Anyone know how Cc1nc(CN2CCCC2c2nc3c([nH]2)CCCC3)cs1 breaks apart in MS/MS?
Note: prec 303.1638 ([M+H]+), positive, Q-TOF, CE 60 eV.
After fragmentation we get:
30-100%: 70.996 / 112.022
5-30%: 123.092 / 147.092 / 163.124
0-5%: 95.061 / 135.092 / 175.123
Collision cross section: 171.2
